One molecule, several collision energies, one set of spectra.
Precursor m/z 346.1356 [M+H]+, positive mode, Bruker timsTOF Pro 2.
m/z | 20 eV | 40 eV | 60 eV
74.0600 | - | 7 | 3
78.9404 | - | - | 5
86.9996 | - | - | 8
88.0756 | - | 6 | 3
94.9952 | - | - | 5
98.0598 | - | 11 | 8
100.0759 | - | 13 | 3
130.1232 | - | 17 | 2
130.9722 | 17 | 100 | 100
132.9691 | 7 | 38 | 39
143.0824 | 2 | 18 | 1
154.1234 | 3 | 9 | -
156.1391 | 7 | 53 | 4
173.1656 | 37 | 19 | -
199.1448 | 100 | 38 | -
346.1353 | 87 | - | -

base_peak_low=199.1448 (C10H19N2O2+); base_peak_high=130.9722 (C5H4ClS+)
Write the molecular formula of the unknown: C15H24ClN3O2S
Structure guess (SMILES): CC(C)CN1CCOC(CNC(=O)NCc2ccc(Cl)s2)C1
